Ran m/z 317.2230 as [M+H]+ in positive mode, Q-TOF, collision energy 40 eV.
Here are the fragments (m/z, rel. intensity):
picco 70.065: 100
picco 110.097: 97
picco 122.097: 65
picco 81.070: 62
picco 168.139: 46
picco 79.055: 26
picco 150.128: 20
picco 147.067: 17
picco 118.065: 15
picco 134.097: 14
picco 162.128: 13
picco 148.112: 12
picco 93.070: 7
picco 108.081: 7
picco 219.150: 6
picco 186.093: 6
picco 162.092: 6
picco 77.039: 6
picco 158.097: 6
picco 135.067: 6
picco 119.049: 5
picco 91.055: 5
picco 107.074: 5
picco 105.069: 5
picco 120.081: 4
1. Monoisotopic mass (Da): 316.2151
2. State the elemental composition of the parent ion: C19H29N2O2+
3. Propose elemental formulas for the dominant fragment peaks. 168.139 C10H18NO+, 122.097 C8H12N+, 110.097 C7H12N+, 81.070 C6H9+, 70.065 C4H8N+
4. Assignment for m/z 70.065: C4H8N+
5. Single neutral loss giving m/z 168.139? C9H11NO
6. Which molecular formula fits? C19H28N2O2
7. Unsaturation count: 7
8. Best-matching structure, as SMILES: Cc1ccc(NC(=O)CN(C2CC2)C2CCCCC2O)c(C)c1
9. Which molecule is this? rac-2-{cyclopropyl[(1R,2R)-2-hydroxycyclohexyl]amino}-N-(2,4-dimethylphenyl)acetamide
